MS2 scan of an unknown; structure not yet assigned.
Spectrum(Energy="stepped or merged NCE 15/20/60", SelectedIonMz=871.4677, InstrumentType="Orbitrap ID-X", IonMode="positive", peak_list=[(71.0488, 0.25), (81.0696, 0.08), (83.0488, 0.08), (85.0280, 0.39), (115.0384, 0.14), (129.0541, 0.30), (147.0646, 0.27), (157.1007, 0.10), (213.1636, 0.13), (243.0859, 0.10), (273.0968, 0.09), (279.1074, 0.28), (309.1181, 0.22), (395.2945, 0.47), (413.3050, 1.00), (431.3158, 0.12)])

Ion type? [M+H]+. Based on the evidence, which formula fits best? C44H70O17. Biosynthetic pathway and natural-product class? Terpenoids / Steroids. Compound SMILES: CC1CCC2(OC1)OC1CC3C4CC=C5CC(OC6OC(CO)C(OC7OC(CO)C(O)C7O)C(O)C6OC6OC(C)C(O)C(O)C6O)CCC5(C)C4CCC3(C)C1(O)C2C. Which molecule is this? PolyphyllinH.
